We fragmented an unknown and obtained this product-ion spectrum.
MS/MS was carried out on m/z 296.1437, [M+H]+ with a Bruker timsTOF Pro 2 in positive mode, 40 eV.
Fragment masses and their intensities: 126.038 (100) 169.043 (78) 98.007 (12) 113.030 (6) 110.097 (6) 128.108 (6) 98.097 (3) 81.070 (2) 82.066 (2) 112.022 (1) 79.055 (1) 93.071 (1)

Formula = C14H21N3O2S
Groups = urea, piperidine, thiazole
Smiles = CC(CNC(=O)N1CCC2(CCO2)CC1)c1nccs1
Name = N-[2-(1,3-thiazol-2-yl)propyl]-1-oxa-7-azaspiro[3.5]nonane-7-carboxamide
